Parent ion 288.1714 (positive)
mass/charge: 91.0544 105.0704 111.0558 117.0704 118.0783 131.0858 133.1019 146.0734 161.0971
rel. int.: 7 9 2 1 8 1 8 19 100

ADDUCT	[M+H]+
NEUTRAL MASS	287.1634
FORMULA	C16H21N3O2
PRECURSOR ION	C16H22N3O2+
NAME	4-tert-butyl-N-[2-(3-methyl-1,2,4-oxadiazol-5-yl)ethyl]benzamide
SMILES	Cc1noc(CCNC(=O)c2ccc(C(C)(C)C)cc2)n1
INSTRUMENT	Bruker timsTOF Pro 2
COLLISION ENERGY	40 eV
CCS	176.0
